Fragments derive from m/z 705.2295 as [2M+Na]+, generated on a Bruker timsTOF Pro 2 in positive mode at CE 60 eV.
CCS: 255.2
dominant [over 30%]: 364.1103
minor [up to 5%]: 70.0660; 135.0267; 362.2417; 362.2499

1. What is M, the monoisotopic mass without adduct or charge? 341.1198
2. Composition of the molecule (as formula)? C18H19N3O2S
3. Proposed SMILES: O=C(C1Cc2ccccc2S1)N1CCCC1c1noc(C2CC2)n1
4. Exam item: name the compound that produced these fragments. 5-cyclopropyl-3-[1-(2,3-dihydro-1-benzothiophene-2-carbonyl)pyrrolidin-2-yl]-1,2,4-oxadiazole
